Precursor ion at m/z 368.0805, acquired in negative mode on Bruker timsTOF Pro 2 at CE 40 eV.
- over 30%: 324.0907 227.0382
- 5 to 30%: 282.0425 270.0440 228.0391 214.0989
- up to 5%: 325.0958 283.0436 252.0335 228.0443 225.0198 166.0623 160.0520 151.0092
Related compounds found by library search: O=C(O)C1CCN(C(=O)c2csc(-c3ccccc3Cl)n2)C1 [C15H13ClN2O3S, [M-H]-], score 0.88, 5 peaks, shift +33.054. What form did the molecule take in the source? [M-H]-. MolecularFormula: C19H16ClN3O3. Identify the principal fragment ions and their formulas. 324.0907 C18H15ClN3O-, 282.0425 C15H9ClN3O-, 270.0440 C14H9ClN3O-, 227.0382 C13H8ClN2-, 214.0989 C12H12N3O-. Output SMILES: O=C(O)C1CCN(C(=O)c2ccc3ncn(-c4ccc(Cl)cc4)c3c2)C1.
